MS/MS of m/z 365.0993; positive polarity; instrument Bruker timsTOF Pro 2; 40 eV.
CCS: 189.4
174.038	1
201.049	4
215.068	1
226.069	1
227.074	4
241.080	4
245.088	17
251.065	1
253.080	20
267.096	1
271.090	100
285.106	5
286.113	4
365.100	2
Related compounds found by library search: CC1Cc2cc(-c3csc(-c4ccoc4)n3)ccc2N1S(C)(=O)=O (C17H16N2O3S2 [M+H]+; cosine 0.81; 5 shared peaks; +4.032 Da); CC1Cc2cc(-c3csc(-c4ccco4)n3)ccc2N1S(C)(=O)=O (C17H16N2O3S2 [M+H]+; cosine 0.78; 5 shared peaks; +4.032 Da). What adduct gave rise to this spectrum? [M+H]+. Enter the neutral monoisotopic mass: 364.0915. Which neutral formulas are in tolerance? C17H20N2O3S2 (+1.3 ppm), C15H11F3N6O2 (+6.8 ppm), C16H19F3O4S (-9.9 ppm); 139 CHNOPSFCl formulas within 10 ppm. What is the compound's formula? C17H20N2O3S2. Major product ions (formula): 286.113 C16H18N2OS+; 285.106 C16H17N2OS+; 271.090 C15H15N2OS+; 253.080 C15H13N2S+; 245.088 C14H15NOS+; 241.080 C14H13N2S+. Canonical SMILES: CC1Cc2cc(-c3csc(C4CCCO4)n3)ccc2N1S(C)(=O)=O.
